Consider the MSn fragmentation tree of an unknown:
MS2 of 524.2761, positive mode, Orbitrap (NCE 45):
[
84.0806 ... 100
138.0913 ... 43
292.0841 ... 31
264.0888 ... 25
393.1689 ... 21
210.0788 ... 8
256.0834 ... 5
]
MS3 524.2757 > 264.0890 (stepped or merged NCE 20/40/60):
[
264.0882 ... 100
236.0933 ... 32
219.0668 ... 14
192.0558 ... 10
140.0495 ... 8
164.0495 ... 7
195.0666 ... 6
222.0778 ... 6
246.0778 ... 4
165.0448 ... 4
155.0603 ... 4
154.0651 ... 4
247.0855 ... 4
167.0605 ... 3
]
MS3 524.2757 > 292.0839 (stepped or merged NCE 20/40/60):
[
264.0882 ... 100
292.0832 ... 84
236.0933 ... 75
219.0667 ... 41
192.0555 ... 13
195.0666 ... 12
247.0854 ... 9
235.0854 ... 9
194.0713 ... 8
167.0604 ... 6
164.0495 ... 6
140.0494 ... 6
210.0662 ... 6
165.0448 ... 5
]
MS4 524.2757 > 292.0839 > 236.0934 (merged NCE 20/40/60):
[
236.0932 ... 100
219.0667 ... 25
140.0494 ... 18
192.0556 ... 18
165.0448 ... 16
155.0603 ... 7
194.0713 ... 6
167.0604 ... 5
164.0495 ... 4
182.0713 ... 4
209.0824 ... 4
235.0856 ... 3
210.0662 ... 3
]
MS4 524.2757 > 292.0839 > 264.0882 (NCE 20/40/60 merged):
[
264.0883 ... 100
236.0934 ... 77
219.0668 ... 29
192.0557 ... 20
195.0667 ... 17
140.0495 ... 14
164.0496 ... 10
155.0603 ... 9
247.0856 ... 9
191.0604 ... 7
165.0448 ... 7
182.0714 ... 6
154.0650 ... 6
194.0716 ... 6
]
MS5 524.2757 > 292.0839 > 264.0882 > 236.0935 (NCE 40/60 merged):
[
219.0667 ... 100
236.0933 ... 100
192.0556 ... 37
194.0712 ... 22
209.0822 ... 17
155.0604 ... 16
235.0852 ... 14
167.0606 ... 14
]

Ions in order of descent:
C30H34N7O2+ -(C16H24N2O)-> C14H10N5O+
Adduct: [M+H]+
Formula: C30H33N7O2
Smiles: C=CC(=O)N1CCCC(n2nc(-c3cccc(C(=O)Nc4ccc(C(C)C)c(C)c4)c3)c3c(N)ncnc32)C1
Name: Discontinued See A191400
